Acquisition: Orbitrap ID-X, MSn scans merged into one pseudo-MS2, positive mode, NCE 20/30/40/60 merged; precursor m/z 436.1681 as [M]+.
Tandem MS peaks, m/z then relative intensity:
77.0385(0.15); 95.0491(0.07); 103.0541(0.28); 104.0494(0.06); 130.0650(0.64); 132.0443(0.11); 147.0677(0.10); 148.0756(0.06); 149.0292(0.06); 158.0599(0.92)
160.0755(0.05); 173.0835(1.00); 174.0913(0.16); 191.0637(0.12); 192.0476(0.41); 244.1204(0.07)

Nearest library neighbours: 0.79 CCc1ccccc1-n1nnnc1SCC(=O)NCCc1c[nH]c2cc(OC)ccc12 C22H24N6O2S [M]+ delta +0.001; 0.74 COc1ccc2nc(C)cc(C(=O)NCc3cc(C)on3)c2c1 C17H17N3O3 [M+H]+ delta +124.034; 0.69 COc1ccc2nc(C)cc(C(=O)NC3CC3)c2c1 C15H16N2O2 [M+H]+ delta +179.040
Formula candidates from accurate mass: C22H24N6O2S (+1.2 ppm), C14H28N8O4S2 (+2.6 ppm), C19H22F2N6O4 (+3.6 ppm), C18H29F5O4S (-4.6 ppm); 99 CHNOPSFCl formulas within 5 ppm
What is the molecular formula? C22H24N6O2S
Which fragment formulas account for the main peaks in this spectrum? 173.0835 C11H11NO+; 158.0599 C10H8NO+; 130.0650 C9H8N+
What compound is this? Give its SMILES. COc1ccc2c(CCNC(=O)C(C)Sc3nnnn3-c3cccc(C)c3)c[nH]c2c1
